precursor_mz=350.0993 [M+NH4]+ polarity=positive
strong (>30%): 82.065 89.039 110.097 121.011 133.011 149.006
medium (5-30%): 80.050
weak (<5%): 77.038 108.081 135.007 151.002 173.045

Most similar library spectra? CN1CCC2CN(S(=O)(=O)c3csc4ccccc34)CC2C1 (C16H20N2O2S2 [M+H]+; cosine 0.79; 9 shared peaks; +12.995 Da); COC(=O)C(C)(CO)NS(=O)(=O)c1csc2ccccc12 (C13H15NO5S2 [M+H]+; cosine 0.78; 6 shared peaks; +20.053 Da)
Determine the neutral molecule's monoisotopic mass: 332.0653
Which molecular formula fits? C16H16N2O2S2
Annotated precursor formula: C16H20N3O2S2+
What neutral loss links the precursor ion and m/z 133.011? C8H15N3O2S
How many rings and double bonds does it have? 10
Structure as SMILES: N#CC1(N(C2CC2)S(=O)(=O)c2csc3ccccc23)CCC1
MS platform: Bruker timsTOF Pro 2
CE: 60 eV
Collision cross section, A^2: 179.0
